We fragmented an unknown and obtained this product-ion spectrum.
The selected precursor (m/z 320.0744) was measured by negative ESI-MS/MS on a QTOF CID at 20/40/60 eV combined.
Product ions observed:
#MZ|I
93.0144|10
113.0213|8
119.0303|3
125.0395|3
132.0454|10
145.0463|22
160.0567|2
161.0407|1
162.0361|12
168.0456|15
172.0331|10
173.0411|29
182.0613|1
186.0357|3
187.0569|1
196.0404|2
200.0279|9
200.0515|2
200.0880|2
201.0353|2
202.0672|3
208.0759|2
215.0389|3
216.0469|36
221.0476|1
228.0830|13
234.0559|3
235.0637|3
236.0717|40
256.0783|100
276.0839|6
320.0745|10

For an [M-H]- ion, the uncharged species has mass 320.0744 + 1.0073 = 321.0817 Da.
10 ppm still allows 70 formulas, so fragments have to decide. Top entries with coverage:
C9H13F2N7O2S -0.9 ppm, 100%
C16H13F2NO4 +1.3 ppm, 98%
C10H17FN5O2PS -2.4 ppm, 100%
C10H14F2N5O3P +4.5 ppm, 100%
Fragment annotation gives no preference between C16H13F2NO4 and C9H13F2N7O2S; C16H13F2NO4 is the formula (+1.3 ppm, RDBE 10).
Key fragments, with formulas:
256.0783 C15H11FNO2-, loss of CHFO2
236.0717 C15H10NO2-, loss of CH2F2O2
216.0469 C12H7FNO2-, loss of C4H5FO2
173.0411 C11H6FO-, loss of C5H6FNO3
145.0463 C10H6F-, loss of C6H6FNO4
Best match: O=C(O)c1coc(C(=O)N(Cc2c(F)cccc2F)C2CC2)c1 [C16H13F2NO4]
